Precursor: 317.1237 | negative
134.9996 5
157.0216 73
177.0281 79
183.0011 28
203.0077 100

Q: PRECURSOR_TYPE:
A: [M-H]-
Q: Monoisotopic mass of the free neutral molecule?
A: 318.1304
Q: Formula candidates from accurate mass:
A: C13H17F3N4O2 (+1.9 ppm), C10H24ClFN4O2S (+5.4 ppm), C16H24F2S2 (+7.0 ppm), C8H20F2N6O3S (+7.6 ppm); 46 CHNOPSFCl formulas within 10 ppm
Q: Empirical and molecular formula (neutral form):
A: C13H17F3N4O2
Q: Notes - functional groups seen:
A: tertiary amine, urea, pyridine, piperidine, trifluoromethyl
Q: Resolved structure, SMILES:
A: CN1CCCC(NC(=O)Nc2cc(C(F)(F)F)c[nH]c2=O)C1
Q: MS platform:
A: Bruker timsTOF Pro 2
Q: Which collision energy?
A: 40 eV
Q: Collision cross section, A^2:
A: 172.6
